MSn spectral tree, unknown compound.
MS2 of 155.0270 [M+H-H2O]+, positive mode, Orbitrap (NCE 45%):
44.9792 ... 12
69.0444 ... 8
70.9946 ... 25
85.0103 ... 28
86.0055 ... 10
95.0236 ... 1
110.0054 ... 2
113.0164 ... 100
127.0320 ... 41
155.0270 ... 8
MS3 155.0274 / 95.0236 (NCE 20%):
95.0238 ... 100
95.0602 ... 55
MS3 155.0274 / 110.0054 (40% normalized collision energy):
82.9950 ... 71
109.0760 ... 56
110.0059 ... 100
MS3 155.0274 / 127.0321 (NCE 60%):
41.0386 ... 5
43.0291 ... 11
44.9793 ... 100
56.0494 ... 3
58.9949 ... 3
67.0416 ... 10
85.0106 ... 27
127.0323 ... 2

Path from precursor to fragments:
C6H7N2OS+, minus C2H4S gives C4H3N2O+
C6H7N2OS+, minus CH3NO gives C5H4NS+
C6H7N2OS+, minus CO gives C5H7N2S+
FORMULA: C6H8N2O2S
SMILES: Nc1nc(CCC(=O)O)cs1
NAME: 3-(2-amino-1,3-thiazol-4-yl)propanoic acid
